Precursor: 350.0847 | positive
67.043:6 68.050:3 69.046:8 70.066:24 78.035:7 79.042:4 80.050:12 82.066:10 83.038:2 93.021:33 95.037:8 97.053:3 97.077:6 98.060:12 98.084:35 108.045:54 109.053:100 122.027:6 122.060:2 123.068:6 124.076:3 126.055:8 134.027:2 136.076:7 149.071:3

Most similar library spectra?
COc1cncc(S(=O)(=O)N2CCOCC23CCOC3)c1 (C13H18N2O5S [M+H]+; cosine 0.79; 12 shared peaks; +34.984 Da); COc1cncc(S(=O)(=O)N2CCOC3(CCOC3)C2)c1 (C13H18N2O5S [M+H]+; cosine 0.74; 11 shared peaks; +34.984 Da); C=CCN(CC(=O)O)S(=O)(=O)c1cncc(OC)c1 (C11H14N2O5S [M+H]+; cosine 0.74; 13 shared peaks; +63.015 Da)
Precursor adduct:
[M+H]+
Monoisotopic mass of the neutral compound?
349.0766
Empirical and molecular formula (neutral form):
C12H19N3O5S2
Neutral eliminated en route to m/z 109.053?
C6H13N2O4S2
Top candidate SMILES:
COc1cncc(S(=O)(=O)N2CCCN(S(C)(=O)=O)CC2)c1
Which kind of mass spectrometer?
Bruker timsTOF Pro 2
Collision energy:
60 eV
CCS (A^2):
168.1
